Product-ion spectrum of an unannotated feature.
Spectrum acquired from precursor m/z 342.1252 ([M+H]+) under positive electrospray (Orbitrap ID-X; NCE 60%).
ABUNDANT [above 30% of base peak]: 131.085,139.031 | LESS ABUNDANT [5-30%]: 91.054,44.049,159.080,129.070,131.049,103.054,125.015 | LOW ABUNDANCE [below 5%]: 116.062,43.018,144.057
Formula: C20H20ClNO2
Smiles: CC(Cc1cc2ccccc2o1)NC(=O)CCc1cccc(Cl)c1
